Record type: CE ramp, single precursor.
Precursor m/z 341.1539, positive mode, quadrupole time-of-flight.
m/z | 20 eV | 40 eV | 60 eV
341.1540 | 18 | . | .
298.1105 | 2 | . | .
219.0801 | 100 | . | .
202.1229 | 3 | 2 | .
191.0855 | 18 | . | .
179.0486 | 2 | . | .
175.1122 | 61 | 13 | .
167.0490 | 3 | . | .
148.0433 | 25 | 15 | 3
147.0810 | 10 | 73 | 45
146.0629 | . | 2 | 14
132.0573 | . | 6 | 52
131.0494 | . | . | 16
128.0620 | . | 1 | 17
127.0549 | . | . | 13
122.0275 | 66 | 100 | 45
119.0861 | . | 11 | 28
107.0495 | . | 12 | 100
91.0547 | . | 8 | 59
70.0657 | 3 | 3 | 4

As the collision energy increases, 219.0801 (C8H15N2O3S+) gives way to 107.0495 (C7H7O+) as the dominant ion.
Q: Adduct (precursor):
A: [M+H]+
Q: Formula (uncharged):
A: C16H24N2O4S
Q: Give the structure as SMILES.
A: CCOc1ccc(C2CCCN2C(=O)CN(C)S(C)(=O)=O)cc1
Q: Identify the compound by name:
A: N-{2-[2-(4-ethoxyphenyl)pyrrolidin-1-yl]-2-oxoethyl}-N-methylmethanesulfonamide
